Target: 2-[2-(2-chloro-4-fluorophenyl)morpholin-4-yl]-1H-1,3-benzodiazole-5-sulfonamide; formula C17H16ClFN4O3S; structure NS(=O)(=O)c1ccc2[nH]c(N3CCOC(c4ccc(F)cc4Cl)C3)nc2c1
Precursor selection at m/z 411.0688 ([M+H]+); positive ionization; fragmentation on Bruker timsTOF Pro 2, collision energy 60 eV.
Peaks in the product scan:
(118.0533 : 8)
(132.0563 : 10)
(132.0686 : 12)
(133.0639 : 7) = C9H9O+
(157.0636 : 7)
(158.0716 : 19) = C9H8N3+
(159.0794 : 100)
(212.0382 : 9)
(239.0598 : 13) = C9H11N4O2S+
(250.0791 : 11)
(251.0854 : 38)
(331.0665 : 22)
